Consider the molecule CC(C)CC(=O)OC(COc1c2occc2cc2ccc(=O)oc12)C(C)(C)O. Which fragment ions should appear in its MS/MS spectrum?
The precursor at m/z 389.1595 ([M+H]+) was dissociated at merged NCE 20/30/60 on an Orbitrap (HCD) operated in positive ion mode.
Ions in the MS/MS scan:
287.0920:13 269.0813:100 241.0864:19 227.0708:19 203.0343:39 201.0186:39 199.0757:12 199.0394:6 173.0237:40 169.1227:12 157.0286:10 147.0443:9 145.0286:13 85.0648:17 67.0542:11 57.0700:17
